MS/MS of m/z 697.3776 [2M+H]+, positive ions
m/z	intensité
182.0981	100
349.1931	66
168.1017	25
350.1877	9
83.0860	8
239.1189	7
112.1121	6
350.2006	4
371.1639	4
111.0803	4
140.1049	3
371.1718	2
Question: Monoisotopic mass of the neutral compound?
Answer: 348.1849
Question: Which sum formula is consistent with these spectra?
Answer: C19H25FN2O3
Question: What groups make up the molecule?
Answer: amide, benzene ring, morpholine, aryl fluoride
Question: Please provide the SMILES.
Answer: O=C(NCC(=O)N1CCOC(c2cccc(F)c2)C1)C1CCCCC1
Question: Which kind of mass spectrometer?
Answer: Bruker timsTOF Pro 2
Question: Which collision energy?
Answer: stepped 20/40/60 eV
Question: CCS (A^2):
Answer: 267.6
